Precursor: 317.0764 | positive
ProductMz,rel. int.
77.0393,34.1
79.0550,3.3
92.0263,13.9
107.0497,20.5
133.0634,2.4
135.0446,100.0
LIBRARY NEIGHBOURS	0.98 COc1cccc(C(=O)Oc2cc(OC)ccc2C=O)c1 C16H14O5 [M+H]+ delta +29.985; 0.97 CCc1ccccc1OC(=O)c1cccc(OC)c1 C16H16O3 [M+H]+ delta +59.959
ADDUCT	[M+H]+
NEUTRAL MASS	316.0682
CANDIDATE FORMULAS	C16H13FN2O2S (+3.0 ppm), C19H12N2OS (+6.6 ppm), C12H17Cl2F3N2 (-9.4 ppm); 77 CHNOPSFCl formulas within 10 ppm
FORMULA	C16H13FN2O2S
PRECURSOR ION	C16H14FN2O2S+
SMILES	COc1ccc(-c2nnc(CSc3ccc(F)cc3)o2)cc1
INSTRUMENT	Bruker timsTOF Pro 2
COLLISION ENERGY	60 eV
